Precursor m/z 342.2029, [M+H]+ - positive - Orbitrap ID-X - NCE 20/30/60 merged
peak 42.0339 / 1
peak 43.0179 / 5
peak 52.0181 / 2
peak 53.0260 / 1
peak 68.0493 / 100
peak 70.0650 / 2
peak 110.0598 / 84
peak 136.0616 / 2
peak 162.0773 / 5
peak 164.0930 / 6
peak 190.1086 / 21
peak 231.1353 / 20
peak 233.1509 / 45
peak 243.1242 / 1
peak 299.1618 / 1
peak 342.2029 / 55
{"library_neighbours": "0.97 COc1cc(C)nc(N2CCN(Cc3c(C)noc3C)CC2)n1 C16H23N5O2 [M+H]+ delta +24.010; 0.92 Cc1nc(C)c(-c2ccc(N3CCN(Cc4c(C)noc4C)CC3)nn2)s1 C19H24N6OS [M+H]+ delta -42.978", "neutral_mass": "341.1964", "candidate_formulas": "C17H31N3S2 (-0.9 ppm), C14H29F2N3O2S (+2.3 ppm), C17H23N7O (-2.3 ppm), C10H28N7O4P (+4.6 ppm); 16 CHNOPSFCl formulas within 5 ppm", "formula": "C17H23N7O", "smiles": "C1CN(c2ncnc3c2ncn3CC)CCN1Cc1c(C)noc1C"}
